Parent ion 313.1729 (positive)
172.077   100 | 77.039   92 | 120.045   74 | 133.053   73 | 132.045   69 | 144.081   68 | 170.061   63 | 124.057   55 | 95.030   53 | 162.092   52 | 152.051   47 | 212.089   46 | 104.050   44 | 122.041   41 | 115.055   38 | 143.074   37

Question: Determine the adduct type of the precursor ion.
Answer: [M+H]+
Question: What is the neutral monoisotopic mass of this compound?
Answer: 312.1649
Question: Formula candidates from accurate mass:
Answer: C17H26FO2P (+0.6 ppm), C16H22F2N2O2 (+2.2 ppm), C13H29ClN2O2S (+5.8 ppm), C13H26F2N2O2S (-8.6 ppm), C11H20F4N6 (-9.4 ppm); 26 CHNOPSFCl formulas within 10 ppm
Question: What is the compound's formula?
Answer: C16H22F2N2O2
Question: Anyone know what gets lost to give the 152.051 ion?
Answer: C8H16FNO
Question: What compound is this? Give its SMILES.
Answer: CCC(C)C(=O)NC1CCN(c2ccccc2OC(F)F)C1
Question: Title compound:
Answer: N-{1-[2-(difluoromethoxy)phenyl]pyrrolidin-3-yl}-2-methylbutanamide
Question: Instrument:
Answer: Bruker timsTOF Pro 2
Question: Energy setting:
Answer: 60 eV
Question: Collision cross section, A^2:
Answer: 167.2
